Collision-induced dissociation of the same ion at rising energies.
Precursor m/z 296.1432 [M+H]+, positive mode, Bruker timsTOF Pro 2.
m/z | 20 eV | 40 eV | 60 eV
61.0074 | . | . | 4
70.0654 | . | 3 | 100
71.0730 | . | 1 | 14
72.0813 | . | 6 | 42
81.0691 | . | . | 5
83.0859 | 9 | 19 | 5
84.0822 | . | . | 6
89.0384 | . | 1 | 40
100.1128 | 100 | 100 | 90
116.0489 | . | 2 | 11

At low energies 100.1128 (C6H14N+) dominates the spectrum; 70.0654 (C4H8N+) does so at high energies.
{"formula": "C14H21N3O2S", "smiles": "c1cc(S(=O)(=O)NC(CC)(CC)CN)c(C)cc1C#N", "name": "N-[3-(aminomethyl)pentan-3-yl]-4-cyano-2-methylbenzene-1-sulfonamide"}
